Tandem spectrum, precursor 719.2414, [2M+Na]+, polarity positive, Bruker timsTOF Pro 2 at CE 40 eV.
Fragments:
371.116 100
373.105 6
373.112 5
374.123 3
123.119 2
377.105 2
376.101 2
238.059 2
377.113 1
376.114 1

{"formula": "C16H20N4O3S", "smiles": "CCOC(=O)c1c[nH]n(C2CCN(C(=O)c3cccs3)CC2)c1=N", "name": "ethyl 3-imino-2-[1-(thiophene-2-carbonyl)piperidin-4-yl]-2,3-dihydro-1H-pyrazole-4-carboxylate"}
